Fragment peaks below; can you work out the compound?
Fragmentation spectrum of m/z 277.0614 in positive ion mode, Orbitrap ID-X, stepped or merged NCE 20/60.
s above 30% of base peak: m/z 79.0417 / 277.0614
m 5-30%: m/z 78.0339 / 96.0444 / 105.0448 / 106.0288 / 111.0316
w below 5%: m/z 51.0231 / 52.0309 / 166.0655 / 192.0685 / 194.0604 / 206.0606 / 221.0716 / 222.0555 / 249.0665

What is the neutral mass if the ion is [M+H]+? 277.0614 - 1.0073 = 276.0541 Da.
Note: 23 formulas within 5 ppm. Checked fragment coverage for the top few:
C9H14ClN4O2P -0.6 ppm, 96%
C8H10ClFN6O2 +1.2 ppm, 99%
C13H9FN2O4 -1.9 ppm, 94%
C7H10FN6O3P +1.9 ppm, 100%
C16H8N2O3 +2.3 ppm, 100%
Fragment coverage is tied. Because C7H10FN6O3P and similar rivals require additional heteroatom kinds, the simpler C16H8N2O3 is chosen (+2.3 ppm; RDBE 14).
Top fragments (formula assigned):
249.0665 C15H9N2O2+, loss of carbon monoxide (CO)
79.0417 C5H5N+, loss of C11H4NO3
78.0339 C5H4N+, loss of C11H5NO3
Which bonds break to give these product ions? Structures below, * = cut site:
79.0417 *c1cccnc1
78.0339 *c1cccnc1
Taken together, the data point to SJB3-019A (C16H8N2O3; O=C1c2ccccc2C(=O)c2oc(-c3cccnc3)nc21).
